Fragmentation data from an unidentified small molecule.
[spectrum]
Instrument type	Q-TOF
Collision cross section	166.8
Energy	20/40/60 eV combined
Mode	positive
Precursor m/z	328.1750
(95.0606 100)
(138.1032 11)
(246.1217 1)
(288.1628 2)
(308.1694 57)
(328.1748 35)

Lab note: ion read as [M+H]+, so M = 328.1750 - 1.0073 = 327.1677 Da.
Against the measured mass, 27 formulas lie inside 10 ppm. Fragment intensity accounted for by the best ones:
C15H20F3N5 +2.0 ppm, 99%
C10H23F2N7OS +7.5 ppm, 100%
C12H24F3N5S -8.3 ppm, 99%
C14H22FN5O3 -9.0 ppm, 99%
Result: C15H20F3N5 (+2.0 ppm, RDBE 7). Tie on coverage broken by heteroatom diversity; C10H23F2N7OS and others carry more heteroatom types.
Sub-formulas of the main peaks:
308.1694 C15H20F2N5+, loss of hydrogen fluoride (FH)
138.1032 C7H12N3+, loss of C8H9F3N2
95.0606 C5H7N2+, loss of C10H14F3N3
Rough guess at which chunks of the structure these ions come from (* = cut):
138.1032 *CN(C)Cc1cnn(C)c1
95.0606 *Cc1cnn(C)c1
Everything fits CN(Cc1cnn(C)c1)CC1CCc2nc(C(F)(F)F)cn2C1, a C15H20F3N5 molecule.
